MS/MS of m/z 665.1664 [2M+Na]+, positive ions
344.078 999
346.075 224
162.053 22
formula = C15H16ClN3O3
smiles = COc1c(Cl)cccc1-c1noc(CCN2CCCC2=O)n1
name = 1-{2-[3-(3-chloro-2-methoxyphenyl)-1,2,4-oxadiazol-5-yl]ethyl}pyrrolidin-2-one
instrument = Bruker timsTOF Pro 2
collision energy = stepped 20/40/60 eV
ccs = 229.1
